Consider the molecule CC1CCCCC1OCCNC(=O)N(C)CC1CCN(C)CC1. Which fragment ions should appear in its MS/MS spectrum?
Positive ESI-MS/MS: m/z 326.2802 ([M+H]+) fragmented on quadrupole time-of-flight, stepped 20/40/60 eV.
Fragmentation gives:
110.0973=4 112.1129=100 143.1550=18
169.1342=2 230.1871=16 326.2810=96
Ion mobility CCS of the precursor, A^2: 186.9
